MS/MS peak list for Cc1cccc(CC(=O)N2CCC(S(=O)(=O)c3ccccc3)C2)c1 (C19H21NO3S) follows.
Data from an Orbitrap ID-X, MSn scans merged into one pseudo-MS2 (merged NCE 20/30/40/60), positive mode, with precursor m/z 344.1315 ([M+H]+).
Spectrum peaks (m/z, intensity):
+++ (>30%): [70.0649, 105.0696, 212.0740, 344.1315]
++ (5-30%): [71.0727]
+ (<5%): [43.0542, 51.0229, 68.0493, 77.0384, 79.0540, 95.0490]
